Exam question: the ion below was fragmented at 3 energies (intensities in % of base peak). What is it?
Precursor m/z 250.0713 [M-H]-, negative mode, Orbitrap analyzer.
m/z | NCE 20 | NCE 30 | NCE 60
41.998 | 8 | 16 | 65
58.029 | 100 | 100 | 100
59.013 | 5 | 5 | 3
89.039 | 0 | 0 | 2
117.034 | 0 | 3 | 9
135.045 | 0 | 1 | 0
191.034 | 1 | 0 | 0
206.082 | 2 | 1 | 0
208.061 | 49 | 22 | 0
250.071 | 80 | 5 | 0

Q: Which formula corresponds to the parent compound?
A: C12H13NO5
Q: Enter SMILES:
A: CC(=O)NC(CC(=O)O)c1ccc2c(c1)OCO2
